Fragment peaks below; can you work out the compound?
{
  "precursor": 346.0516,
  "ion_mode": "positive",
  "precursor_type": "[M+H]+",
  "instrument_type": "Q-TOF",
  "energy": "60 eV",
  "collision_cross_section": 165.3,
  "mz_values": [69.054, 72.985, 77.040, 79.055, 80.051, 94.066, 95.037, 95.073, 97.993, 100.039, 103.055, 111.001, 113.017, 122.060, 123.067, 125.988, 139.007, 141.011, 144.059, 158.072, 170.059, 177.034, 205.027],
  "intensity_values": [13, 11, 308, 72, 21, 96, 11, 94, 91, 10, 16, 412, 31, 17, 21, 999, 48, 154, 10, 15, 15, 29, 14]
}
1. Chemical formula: C14H16ClNO5S
2. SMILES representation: C12CCC(C(C(=O)O)C1)N2S(=O)(=O)c1cc(OC)ccc1Cl
